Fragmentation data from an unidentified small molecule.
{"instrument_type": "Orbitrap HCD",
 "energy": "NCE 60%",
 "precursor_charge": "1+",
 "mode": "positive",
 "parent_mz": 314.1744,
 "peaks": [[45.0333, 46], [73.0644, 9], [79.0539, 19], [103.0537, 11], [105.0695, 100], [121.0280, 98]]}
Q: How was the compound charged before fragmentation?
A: [M+H]+
Q: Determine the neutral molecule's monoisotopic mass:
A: 313.1678
Q: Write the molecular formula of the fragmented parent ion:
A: C19H24NO3+
Q: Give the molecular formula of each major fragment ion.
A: 121.0280 C7H5O2+, 105.0695 C8H9+, 45.0333 C2H5O+
Q: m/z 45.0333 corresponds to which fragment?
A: C2H5O+
Q: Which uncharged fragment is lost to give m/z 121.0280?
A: C12H19NO
Q: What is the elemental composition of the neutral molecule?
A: C19H23NO3
Q: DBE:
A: 9
Q: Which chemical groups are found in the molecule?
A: amide, benzene ring
Q: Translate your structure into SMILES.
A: CCOCCOc1ccc(C(=O)NCCc2ccccc2)cc1
